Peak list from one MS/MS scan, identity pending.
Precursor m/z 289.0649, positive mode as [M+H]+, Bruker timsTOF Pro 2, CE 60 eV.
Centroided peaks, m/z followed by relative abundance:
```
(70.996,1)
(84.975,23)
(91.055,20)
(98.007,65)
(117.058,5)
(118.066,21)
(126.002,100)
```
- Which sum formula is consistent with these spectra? C14H12N2O3S
- What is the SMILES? Cc1nc(C(=O)N2CC(C(=O)O)c3ccccc32)cs1
